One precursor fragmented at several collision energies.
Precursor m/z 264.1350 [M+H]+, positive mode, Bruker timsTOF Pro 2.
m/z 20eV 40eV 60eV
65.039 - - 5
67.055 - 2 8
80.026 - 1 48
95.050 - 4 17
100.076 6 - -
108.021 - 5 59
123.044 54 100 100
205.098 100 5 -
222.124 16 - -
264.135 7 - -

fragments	222.124 C11H16N3O2+, 205.098 C11H13N2O2+, 95.050 C6H7O+
formula	C13H17N3O3
smiles	CCc1occc1-c1nc(C(C)(C)NC(C)=O)no1
